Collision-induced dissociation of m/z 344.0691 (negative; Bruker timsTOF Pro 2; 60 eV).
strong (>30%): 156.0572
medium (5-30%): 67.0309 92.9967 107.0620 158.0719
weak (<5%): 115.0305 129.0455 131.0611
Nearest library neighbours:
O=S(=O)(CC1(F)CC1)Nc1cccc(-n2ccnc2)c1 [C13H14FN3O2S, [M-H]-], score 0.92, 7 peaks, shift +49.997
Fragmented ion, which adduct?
[M-H]-
Possible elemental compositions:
C14H14F3N3O2S (+1.4 ppm), C17H16FN3S2 (-1.7 ppm), C11H12F5N3O4 (+4.6 ppm); 97 CHNOPSFCl formulas within 10 ppm
So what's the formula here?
C14H14F3N3O2S
Identity:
N-[3-(1H-imidazol-1-yl)phenyl]-1-[1-(trifluoromethyl)cyclopropyl]methanesulfonamide
Suggested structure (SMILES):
O=S(=O)(CC1(C(F)(F)F)CC1)Nc1cccc(-n2ccnc2)c1
